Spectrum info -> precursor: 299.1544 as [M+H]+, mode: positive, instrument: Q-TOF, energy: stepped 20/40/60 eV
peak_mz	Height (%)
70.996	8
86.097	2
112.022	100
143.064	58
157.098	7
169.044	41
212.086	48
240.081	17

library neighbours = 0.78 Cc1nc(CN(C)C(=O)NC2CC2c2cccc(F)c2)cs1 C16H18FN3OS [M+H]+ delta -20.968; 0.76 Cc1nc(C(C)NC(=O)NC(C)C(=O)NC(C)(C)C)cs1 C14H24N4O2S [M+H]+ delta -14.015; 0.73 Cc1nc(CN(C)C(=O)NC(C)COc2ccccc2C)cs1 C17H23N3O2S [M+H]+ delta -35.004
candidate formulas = C14H28Cl2O2 (+1.6 ppm), C8H17F3N8O (-2.1 ppm), C13H22N4O2S (+2.6 ppm), C12H27ClN2O2S (-3.5 ppm); 26 CHNOPSFCl formulas within 10 ppm
formula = C13H22N4O2S
fragments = 212.086 C9H14N3OS+; 143.064 C6H11N2S+; 112.022 C5H6NS+
smiles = CCCNC(=O)C(C)NC(=O)N(C)Cc1csc(C)n1
